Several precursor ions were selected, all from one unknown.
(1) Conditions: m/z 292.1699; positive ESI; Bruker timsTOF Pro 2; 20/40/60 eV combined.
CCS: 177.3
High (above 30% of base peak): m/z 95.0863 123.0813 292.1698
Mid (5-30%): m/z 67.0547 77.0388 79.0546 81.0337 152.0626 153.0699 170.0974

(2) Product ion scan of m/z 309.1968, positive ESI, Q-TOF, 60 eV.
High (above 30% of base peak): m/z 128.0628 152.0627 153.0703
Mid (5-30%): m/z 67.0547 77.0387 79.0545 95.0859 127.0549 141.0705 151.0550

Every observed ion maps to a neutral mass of 308.1892 from 292.1699 as [M+H-NH3]+; 308.1895 from 309.1968 as [M+H]+.
{"formula": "C20H24N2O", "fragments": "from the [M+H-NH3]+ precursor, 153.0699 C12H9+; 152.0626 C12H8+; 123.0813 C8H11O+; 95.0863 C7H11+; 79.0546 C6H7+", "smiles": "NCC(NC(=O)C1C2CCCCC21)c1ccc2ccccc2c1"}
